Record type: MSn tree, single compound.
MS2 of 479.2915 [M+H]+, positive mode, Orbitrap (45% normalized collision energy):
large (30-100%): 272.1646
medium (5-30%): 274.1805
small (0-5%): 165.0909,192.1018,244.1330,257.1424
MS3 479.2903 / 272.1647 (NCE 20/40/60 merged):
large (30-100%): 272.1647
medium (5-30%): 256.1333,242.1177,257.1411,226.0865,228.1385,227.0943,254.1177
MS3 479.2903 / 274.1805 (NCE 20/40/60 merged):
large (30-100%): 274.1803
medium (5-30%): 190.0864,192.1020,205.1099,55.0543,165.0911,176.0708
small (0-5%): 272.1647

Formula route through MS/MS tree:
C29H39N2O4+, minus C12H17NO2 gives C17H22NO2+
C29H39N2O4+, minus C12H15NO2 gives C17H24NO2+
Top-ranked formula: C29H38N2O4. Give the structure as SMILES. C1Cc2cc(OC)c(OC)cc2C(CC2CC3c4cc(OC)c(OC)cc4CCN3CC2CC)=N1.
